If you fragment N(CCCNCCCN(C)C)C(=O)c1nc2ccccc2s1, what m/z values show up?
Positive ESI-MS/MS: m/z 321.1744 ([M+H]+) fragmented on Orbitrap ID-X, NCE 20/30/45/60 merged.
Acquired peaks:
tall, 30-100%:
58.0650 [C3H8N+], 86.0962 [C5H12N+], 321.1738 [C16H25N4OS+]
medium, 5-30%:
180.0114, 191.0272 [C9H7N2OS+], 219.0587 [C11H11N2OS+], 276.1166 [C14H18N3OS+], 303.1638 [C16H23N4S+]
